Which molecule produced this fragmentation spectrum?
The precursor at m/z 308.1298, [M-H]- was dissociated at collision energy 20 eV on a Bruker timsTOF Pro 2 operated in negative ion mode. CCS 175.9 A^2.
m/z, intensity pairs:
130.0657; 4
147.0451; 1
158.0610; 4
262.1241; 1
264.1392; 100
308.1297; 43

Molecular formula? C19H19NO3. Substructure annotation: carboxylic acid, amide, benzene ring. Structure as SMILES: CCc1ccccc1C(=O)N1CCc2cccc(C(=O)O)c2C1. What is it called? 2-(2-ethylbenzoyl)-1,2,3,4-tetrahydroisoquinoline-8-carboxylic acid.
